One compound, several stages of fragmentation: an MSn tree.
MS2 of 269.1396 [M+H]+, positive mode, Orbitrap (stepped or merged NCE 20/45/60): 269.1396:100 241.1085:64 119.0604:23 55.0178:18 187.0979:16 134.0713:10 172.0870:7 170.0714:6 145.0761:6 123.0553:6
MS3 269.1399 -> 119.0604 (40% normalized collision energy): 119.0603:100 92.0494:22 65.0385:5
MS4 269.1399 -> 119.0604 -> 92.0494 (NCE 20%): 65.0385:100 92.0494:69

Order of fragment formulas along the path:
C15H17N4O+ -(C8H10N2O)-> C7H7N2+ -(CHN)-> C6H6N+
Q: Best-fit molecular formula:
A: C15H16N4O
Q: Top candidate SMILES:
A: c1ccc2c(c1)ncn2CCc1noc(C2CCC2)n1
